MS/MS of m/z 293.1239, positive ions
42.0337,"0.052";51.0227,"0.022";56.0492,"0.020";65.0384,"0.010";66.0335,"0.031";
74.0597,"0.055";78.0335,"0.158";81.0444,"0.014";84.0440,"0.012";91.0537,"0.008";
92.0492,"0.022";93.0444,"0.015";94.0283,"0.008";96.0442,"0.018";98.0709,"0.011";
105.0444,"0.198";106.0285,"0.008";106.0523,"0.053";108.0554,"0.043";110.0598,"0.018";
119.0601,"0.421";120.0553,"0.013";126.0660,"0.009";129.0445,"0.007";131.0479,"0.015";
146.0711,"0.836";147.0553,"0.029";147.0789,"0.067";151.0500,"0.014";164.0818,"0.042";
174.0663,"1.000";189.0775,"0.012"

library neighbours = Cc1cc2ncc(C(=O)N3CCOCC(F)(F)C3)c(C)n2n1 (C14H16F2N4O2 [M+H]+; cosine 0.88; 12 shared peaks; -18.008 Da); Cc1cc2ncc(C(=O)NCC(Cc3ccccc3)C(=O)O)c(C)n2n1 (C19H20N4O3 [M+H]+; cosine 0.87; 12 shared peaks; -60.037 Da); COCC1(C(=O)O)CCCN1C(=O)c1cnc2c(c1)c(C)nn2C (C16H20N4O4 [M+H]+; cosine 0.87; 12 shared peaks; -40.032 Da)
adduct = [M+H]+
neutral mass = 292.1172
formula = C13H16N4O4
fragments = 174.0663 C9H8N3O+, 147.0789 C8H9N3+, 146.0711 C8H8N3+, 74.0597 C3H8NO+, 42.0337 C2H4N+
rdbe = 8
groups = carboxylic acid, amide, alcohol, pyrazole, pyrimidine
smiles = Cc1cc2ncc(C(=O)NCC(C)(O)C(=O)O)c(C)n2n1
instrument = Orbitrap ID-X
collision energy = NCE 60%
